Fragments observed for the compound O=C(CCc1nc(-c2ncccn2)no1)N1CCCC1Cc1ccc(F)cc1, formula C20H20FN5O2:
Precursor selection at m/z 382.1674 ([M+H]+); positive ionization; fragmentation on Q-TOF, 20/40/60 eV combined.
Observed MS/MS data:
{79.030, 10} {109.045, 31} [C7H6F+] {121.051, 100} {135.061, 6} [C9H8F+] {175.062, 14} {180.119, 19} [C11H15FN+] {203.057, 31} [C9H7N4O2+] {382.168, 84} [C20H21FN5O2+]
